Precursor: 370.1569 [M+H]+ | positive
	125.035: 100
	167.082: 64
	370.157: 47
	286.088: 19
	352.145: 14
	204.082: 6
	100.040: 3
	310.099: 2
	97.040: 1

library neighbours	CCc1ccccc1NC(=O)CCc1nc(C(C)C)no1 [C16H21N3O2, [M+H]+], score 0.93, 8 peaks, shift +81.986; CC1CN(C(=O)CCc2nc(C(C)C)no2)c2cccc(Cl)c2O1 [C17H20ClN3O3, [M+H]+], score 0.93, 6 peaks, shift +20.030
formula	C20H20FN3O3
fragments	352.145 C20H19FN3O2+; 204.082 C12H11FNO+; 167.082 C8H11N2O2+; 125.035 C5H5N2O2+
neutral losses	H2O (water) to 352.145
name	N-[4-(3-fluorophenoxy)phenyl]-3-[3-(propan-2-yl)-1,2,4-oxadiazol-5-yl]propanamide
smiles	CC(C)c1noc(CCC(=O)Nc2ccc(Oc3cccc(F)c3)cc2)n1
instrument	Bruker timsTOF Pro 2
collision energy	20 eV
ccs	198.9
